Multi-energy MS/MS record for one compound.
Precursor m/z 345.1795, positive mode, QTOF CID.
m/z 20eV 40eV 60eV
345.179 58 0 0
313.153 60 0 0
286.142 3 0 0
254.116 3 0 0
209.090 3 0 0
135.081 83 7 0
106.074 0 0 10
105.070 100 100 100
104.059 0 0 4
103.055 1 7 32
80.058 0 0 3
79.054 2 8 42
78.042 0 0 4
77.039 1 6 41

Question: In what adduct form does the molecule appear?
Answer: [M+H]+
Question: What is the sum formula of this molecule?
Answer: C17H23F3N2O2
Question: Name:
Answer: N-(1-{[3-(methoxymethyl)phenyl]methyl}-6-(trifluoromethyl)piperidin-3-yl)acetamide
Question: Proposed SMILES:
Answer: COCc1cccc(CN2CC(NC(C)=O)CCC2C(F)(F)F)c1
